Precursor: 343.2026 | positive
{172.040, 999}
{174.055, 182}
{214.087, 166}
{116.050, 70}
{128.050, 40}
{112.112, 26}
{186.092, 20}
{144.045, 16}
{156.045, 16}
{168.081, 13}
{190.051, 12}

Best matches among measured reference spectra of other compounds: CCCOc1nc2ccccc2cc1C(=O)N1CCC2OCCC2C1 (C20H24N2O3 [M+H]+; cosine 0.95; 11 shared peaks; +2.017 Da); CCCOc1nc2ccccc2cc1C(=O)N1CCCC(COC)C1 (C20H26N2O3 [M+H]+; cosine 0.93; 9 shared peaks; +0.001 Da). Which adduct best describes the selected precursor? [M+H]+. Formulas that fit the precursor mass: C15H29F3N2OS (+0.2 ppm), C17H27FN2O4 (-0.5 ppm), C20H26N2O3 (+2.9 ppm), C13H31FN4OS2 (+8.7 ppm), C17H28ClFN4 (-9.7 ppm); 39 CHNOPSFCl formulas within 10 ppm. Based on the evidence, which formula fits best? C20H26N2O3. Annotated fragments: 214.087 C13H12NO2+; 174.055 C10H8NO2+; 172.040 C10H6NO2+. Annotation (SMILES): CCCOc1nc2ccccc2cc1C(=O)N1CCC(O)C(C)(C)C1. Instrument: Bruker timsTOF Pro 2. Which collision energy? 40 eV. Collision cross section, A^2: 186.0.
